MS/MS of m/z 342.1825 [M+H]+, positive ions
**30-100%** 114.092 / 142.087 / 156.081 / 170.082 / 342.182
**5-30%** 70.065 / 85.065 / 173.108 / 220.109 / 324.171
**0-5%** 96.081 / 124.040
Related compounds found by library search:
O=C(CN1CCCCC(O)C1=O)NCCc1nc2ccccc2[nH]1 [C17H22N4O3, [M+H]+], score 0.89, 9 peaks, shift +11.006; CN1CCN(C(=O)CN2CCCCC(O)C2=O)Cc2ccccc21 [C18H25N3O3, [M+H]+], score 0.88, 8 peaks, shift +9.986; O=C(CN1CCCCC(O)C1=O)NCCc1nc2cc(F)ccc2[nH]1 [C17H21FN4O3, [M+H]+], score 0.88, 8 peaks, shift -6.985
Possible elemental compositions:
C16H30ClF2NS (-1.0 ppm), C13H25F2N3O5 (-2.9 ppm), C19H23N3O3 (+3.8 ppm); 40 CHNOPSFCl formulas within 10 ppm
Empirical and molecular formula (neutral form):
C19H23N3O3
Neutral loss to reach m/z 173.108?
C8H11NO3
What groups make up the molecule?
amide, lactam, alcohol, benzene ring, pyridine
Canonical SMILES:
O=C(CN1CCCCC(O)C1=O)NCCc1cccc2cccnc12
Identified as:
2-(3-hydroxy-2-oxoazepan-1-yl)-N-[2-(quinolin-8-yl)ethyl]acetamide
Which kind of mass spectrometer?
Bruker timsTOF Pro 2
Collision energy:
stepped 20/40/60 eV
CCS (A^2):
183.6
